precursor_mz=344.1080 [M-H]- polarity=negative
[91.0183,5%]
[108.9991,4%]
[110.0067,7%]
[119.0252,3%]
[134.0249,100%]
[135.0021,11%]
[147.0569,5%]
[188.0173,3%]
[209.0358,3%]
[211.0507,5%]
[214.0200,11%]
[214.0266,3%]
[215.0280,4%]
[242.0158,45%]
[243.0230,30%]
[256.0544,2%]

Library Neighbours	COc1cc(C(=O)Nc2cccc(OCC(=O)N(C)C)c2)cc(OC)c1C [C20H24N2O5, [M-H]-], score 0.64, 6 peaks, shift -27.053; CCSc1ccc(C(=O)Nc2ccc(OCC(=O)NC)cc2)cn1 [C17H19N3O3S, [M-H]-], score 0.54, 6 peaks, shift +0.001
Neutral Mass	345.1147
Formula	C17H19N3O3S
Fragments	243.0230 C12H7N2O2S-; 242.0158 C12H6N2O2S-; 214.0200 C11H6N2OS-; 211.0507 C12H7N2O2-; 135.0021 C6H3N2S-; 134.0249 C7H4NO2-; 110.0067 C5H4NS-; 91.0183 C6H3O-
Smiles	CCSc1ccc(C(=O)Nc2cccc(OCC(=O)NC)c2)cn1
Instrument	Bruker timsTOF Pro 2
Collision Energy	60 eV
Ccs	189.0
